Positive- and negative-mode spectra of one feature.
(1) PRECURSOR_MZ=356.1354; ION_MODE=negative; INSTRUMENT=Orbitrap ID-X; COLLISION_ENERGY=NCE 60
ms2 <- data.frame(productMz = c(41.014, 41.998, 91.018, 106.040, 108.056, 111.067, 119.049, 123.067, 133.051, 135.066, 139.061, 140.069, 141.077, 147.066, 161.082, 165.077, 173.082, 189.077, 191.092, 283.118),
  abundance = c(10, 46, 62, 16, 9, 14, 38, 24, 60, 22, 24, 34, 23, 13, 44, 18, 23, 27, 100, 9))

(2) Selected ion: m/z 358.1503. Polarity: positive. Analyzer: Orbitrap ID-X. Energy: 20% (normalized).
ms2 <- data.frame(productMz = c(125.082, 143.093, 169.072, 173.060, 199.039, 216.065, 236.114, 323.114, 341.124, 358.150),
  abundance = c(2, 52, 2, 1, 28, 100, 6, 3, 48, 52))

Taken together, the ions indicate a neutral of 357.1427 from 356.1354 as [M-H]-, 357.1430 from 358.1503 as [M+H]+.
1. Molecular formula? C17H19N5O4
2. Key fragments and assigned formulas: from the [M+H]+ precursor, 341.124 C17H17N4O4+, 236.114 C10H14N5O2+, 216.065 C12H10NO3+, 199.039 C12H7O3+, 143.093 C5H11N4O+
3. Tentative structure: CC1=C(C(N)=O)C(c2ccc3c(c2)OCO3)n2nc(CCCO)nc2N1
